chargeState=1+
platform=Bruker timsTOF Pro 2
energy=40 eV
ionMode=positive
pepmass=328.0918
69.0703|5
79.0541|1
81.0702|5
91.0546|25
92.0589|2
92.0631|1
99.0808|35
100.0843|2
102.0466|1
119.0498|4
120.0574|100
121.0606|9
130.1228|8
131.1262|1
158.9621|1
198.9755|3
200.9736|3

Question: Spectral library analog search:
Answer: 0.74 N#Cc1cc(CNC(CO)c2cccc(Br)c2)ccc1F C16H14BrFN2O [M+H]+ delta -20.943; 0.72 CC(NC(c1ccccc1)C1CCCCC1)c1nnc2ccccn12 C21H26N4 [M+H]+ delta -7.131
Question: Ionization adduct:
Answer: [M+H]+
Question: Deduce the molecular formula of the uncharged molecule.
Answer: C15H22BrNO2
Question: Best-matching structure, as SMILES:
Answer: CN(CC1CCOCC1)C(CO)c1cccc(Br)c1
